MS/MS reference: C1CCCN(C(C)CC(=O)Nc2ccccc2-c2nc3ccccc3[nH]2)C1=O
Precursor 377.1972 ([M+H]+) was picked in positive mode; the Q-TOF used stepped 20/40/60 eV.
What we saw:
peak_mz: 168.1027 | relInt: 100 | annotation: C9H14NO2+
peak_mz: 126.0920 | relInt: 58 | annotation: C7H12NO+
peak_mz: 100.0764 | relInt: 34 | annotation: C5H10NO+
peak_mz: 98.0972 | relInt: 16 | annotation: C6H12N+
peak_mz: 210.1032 | relInt: 11 | annotation: C13H12N3+
peak_mz: 377.1985 | relInt: 9 | annotation: C22H25N4O2+
peak_mz: 69.0345 | relInt: 3 | annotation: C4H5O+
peak_mz: 278.1292 | relInt: 2 | annotation: C17H16N3O+
